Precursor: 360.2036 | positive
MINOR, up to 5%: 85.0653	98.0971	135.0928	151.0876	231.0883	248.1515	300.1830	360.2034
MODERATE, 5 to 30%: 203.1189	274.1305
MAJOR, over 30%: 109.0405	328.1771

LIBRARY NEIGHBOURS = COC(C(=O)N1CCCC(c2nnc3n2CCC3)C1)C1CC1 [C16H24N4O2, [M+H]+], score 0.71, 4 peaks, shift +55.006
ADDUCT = [M+H]+
NEUTRAL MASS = 359.1957
FORMULA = C18H25N5O3
GROUPS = amide; methoxy; pyrazole
SMILES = COC(C(=O)N1CCCCCC1c1noc(-c2cnn(C)c2)n1)C1CC1
INSTRUMENT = Bruker timsTOF Pro 2
COLLISION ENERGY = 20 eV
CCS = 187.5
